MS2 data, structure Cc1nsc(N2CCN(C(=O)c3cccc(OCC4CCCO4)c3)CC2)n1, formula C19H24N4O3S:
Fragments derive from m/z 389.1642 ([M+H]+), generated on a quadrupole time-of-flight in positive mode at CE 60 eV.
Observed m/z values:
[121.029, 100] = C7H5O2+
[93.034, 50] = C6H5O+
[190.086, 10] = C11H12NO2+
[205.086, 6] = C12H13O3+
[85.065, 4] = C5H9O+
[65.039, 3] = C5H5+
[91.055, 2] = C7H7+
